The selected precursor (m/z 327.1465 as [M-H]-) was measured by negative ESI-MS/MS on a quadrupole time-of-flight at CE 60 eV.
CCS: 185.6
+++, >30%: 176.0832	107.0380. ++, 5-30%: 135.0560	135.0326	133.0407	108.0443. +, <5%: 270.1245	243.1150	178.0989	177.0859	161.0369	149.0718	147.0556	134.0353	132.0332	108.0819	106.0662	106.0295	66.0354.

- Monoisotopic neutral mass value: 328.1535
- Give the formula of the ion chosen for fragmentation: C17H19N4O3-
- Exercise: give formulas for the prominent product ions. 176.0832 C9H10N3O-, 135.0560 C7H7N2O-, 133.0407 C7H5N2O-
- Any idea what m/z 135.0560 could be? C7H7N2O-
- Determine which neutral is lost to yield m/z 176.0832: C8H9NO2
- Molecular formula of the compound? C17H20N4O3
- Calculate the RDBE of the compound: 10
- Substructures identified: amide; phenol; pyridine; pyrrolidine
- Candidate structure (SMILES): Cc1noc(C23CCCC2CN(C(=O)c2ccc(O)nc2C)C3)n1
